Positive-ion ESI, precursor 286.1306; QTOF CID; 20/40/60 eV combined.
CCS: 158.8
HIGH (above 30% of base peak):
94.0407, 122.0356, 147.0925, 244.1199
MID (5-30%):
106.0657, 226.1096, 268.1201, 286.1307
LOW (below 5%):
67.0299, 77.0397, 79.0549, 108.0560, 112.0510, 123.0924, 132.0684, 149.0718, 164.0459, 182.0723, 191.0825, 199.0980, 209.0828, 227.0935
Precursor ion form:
[M+H]+
Neutral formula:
C14H15N5O2
Which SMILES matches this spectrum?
CC(=O)Nc1cccc(NC(=O)c2nccnc2N)c1C
Compound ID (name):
3-amino-N-(3-acetamido-2-methylphenyl)pyrazine-2-carboxamide
